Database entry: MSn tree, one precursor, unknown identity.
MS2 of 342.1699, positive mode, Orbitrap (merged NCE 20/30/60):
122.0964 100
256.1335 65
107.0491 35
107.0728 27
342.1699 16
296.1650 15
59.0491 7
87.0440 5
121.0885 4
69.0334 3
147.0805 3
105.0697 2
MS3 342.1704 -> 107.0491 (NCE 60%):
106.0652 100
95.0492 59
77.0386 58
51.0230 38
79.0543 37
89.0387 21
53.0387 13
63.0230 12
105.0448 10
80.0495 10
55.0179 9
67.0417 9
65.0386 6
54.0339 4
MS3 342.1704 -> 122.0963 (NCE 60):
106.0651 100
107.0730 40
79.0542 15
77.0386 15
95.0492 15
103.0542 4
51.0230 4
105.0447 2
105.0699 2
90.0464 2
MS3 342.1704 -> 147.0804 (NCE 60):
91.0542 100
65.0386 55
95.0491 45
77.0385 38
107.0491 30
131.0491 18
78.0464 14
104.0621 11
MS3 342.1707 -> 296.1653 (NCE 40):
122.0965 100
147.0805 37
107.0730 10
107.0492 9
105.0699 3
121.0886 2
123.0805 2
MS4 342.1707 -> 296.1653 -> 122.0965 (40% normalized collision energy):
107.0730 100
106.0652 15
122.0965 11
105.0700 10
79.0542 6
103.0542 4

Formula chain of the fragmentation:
C20H24NO4+ -(C13H17NO3)-> C7H7O+
C20H24NO4+ -(C12H12O4)-> C8H12N+
C20H24NO4+ -(C10H13NO3)-> C10H11O+
C20H24NO4+ -(CH2O2)-> C19H22NO2+ -(C11H10O2)-> C8H12N+
{"adduct": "[M+H]+", "formula": "C20H23NO4", "class": "Benzenoids > Benzene and substituted derivatives > Phenoxyacetic acid derivatives", "smiles": "Cc1cc(C)cc(NC(=O)Cc2ccc(OC(C)(C)C(=O)O)cc2)c1", "name": "Efaproxiral"}
